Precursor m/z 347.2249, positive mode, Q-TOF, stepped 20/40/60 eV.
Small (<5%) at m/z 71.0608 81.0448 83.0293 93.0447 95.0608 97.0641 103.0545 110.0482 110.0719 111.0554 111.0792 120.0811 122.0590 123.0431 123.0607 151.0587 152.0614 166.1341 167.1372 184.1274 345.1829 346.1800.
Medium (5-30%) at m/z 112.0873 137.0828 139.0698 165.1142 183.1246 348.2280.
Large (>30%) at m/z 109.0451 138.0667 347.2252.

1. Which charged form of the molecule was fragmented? [M+H]+
2. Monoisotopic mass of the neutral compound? 346.2169
3. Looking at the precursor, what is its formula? C19H28FN4O+
4. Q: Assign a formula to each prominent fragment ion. 183.1246 C8H15N4O+, 138.0667 C6H8N3O+, 109.0451 C7H6F+
5. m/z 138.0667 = C6H8N3O+
6. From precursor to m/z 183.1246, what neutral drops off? C11H13F
7. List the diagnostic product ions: 109.0451 = fluorobenzyl
8. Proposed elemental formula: C19H27FN4O
9. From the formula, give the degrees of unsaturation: 8
10. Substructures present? amide; aniline nitrogen; benzene ring; pyrazole; aryl fluoride
11. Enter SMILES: CCN(C(=O)c1c(C)nn(C)c1N)C(Cc1ccc(F)cc1)C(C)C
